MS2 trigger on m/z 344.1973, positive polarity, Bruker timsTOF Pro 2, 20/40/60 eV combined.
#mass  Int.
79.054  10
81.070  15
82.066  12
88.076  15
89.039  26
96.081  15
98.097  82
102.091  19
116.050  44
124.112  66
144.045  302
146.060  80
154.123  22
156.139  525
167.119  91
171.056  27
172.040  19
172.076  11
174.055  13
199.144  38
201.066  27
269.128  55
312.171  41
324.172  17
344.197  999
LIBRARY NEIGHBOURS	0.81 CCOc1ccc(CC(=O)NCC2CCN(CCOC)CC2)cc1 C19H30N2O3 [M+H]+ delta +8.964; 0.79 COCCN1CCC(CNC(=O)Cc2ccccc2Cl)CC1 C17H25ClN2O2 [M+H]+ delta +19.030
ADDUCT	[M+H]+
FORMULA	C19H25N3O3
SMILES	COCCN1CCC(CNC(=O)c2cc(=O)c3ccccc3[nH]2)CC1
